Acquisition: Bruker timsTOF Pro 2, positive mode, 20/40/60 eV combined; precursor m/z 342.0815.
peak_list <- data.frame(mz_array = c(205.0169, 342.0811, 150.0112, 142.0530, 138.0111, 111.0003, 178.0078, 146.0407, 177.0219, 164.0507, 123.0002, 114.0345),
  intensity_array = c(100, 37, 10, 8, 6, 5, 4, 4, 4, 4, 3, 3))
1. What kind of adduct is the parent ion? [M+H]+
2. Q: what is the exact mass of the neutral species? 341.0731
3. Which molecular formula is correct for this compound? C18H13ClFN3O
4. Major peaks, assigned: 205.0169 C10H6ClN2O+, 177.0219 C9H6ClN2+, 164.0507 C9H7FNO+, 146.0407 C9H5FN+
5. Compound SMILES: O=C(c1cnn(-c2ccccc2Cl)c1)N1CCc2ccc(F)cc21
